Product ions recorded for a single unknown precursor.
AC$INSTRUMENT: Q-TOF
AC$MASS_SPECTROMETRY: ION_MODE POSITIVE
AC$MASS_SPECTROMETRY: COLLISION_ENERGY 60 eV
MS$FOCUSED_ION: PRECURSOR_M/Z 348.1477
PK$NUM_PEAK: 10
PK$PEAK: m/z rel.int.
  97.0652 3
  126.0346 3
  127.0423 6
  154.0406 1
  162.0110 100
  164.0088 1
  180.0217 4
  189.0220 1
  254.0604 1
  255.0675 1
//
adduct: [M+H]+
formula: C18H22ClN3O2
smiles: CN(C)C1(CNC(=O)c2ccc3ccc(Cl)cc3n2)CCOCC1
name: 7-chloro-N-{[4-(dimethylamino)oxan-4-yl]methyl}quinoline-2-carboxamide
